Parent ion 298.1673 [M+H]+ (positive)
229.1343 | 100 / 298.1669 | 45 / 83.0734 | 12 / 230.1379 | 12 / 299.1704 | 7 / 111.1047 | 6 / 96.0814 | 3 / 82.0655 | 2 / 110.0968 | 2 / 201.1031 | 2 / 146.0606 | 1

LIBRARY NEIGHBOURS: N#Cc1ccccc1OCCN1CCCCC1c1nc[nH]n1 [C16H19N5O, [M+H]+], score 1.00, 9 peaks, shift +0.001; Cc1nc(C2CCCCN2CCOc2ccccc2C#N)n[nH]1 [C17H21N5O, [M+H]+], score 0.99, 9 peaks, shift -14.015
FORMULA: C16H19N5O
FRAGMENTS: 229.1343 C14H17N2O+, 111.1047 C7H13N+, 83.0734 C5H9N+
GROUPS: tertiary amine; nitrile; benzene ring; piperidine
SMILES: N#Cc1ccc(OCCN2CCCCC2c2nnc[nH]2)cc1
INSTRUMENT: Bruker timsTOF Pro 2
COLLISION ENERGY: stepped 20/40/60 eV
CCS: 176.6
